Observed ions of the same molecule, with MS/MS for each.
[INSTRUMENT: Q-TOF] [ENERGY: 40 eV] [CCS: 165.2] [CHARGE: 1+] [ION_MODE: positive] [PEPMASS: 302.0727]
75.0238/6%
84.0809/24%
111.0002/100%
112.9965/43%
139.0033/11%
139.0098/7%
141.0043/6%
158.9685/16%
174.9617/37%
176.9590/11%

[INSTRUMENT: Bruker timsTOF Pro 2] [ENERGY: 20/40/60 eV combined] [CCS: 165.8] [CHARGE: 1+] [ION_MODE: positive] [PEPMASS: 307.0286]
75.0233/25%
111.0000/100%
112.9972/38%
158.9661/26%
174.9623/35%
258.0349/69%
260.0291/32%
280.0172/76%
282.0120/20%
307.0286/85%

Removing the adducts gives 284.0389 from 302.0727 as [M+NH4]+, 284.0394 from 307.0286 as [M+Na]+.
Deduce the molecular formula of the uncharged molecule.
C12H13ClN2O2S
What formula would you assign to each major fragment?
from the [M+NH4]+ precursor, 174.9617 C6H4ClO2S+, 158.9685 C6H4ClOS+, 111.0002 C6H4Cl+, 84.0809 C5H10N+, 75.0238 C6H3+
Give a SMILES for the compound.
CN(C1(C#N)CCC1)S(=O)(=O)c1ccccc1Cl
